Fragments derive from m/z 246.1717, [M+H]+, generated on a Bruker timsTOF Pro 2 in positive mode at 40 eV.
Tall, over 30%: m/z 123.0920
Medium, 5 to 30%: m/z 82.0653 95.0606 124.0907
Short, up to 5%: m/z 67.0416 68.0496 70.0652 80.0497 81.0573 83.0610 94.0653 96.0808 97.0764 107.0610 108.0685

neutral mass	245.1640
precursor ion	C13H20N5+
fragments	123.0920 C7H11N2+; 108.0685 C6H8N2+; 95.0606 C5H7N2+
formula	C13H19N5
rdbe	7
groups	aniline nitrogen; pyrazole
smiles	CCc1nn(C)cc1CNc1nc(C)cnc1C
name	N-[(3-ethyl-1-methyl-1H-pyrazol-4-yl)methyl]-3,6-dimethylpyrazin-2-amine
